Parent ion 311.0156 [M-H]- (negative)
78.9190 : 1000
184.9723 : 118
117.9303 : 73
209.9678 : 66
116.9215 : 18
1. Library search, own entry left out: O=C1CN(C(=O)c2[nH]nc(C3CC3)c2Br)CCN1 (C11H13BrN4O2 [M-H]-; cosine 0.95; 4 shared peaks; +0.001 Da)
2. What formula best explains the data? C11H13BrN4O2
3. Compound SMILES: C(=O)(c1[nH]nc(C2CC2)c1Br)N1CC(=O)N(C)C1
4. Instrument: Bruker timsTOF Pro 2
5. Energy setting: 60 eV
6. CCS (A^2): 163.7
